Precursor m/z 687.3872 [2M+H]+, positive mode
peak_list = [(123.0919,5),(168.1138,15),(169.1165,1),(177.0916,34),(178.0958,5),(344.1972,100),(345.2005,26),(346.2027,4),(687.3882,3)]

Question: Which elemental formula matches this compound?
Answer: C19H25N3O3
Question: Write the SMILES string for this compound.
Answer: Cc1n[nH]c(C)c1C(C)C(=O)NC(C)(C)c1ccc2c(c1)OCCO2
Question: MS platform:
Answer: Bruker timsTOF Pro 2
Question: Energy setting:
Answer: stepped 20/40/60 eV
Question: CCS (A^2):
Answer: 257.2
